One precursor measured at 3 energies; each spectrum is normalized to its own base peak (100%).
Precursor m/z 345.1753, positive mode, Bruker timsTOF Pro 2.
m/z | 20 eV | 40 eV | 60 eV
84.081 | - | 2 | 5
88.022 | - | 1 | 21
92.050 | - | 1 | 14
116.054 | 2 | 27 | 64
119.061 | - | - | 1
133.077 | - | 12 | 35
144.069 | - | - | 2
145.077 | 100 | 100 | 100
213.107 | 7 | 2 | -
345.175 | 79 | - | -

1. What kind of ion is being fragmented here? [M+H]+
2. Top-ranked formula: C18H24N4OS
3. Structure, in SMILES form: c1(C)ccc2ncc(CN3CCCC3C(=O)N3CCSCC3)n2c1
4. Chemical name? 4-[1-({6-methylimidazo[1,2-a]pyridin-3-yl}methyl)pyrrolidine-2-carbonyl]thiomorpholine
